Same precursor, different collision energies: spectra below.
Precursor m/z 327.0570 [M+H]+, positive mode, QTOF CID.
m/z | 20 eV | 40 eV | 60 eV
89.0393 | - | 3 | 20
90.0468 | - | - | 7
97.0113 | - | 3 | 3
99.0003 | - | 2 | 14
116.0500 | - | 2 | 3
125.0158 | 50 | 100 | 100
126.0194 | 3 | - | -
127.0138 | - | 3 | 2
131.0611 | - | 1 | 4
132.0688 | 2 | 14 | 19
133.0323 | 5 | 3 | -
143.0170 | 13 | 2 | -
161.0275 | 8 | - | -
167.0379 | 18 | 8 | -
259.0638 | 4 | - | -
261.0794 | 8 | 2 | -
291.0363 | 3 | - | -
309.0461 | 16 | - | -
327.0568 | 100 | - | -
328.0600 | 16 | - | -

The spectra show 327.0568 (C14H16ClN2O3S+) as the strongest signal at low energy, with 125.0158 (C7H6Cl+) taking its place at high energy.
- Give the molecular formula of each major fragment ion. 309.0461 C14H14ClN2O2S+; 167.0379 C8H8ClN2+; 132.0688 C8H8N2+; 125.0158 C7H6Cl+; 89.0393 C7H5+
- What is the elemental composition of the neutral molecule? C14H15ClN2O3S
- SMILES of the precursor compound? O=S1(=O)CCCC(c2nc(Cc3ccccc3Cl)no2)C1
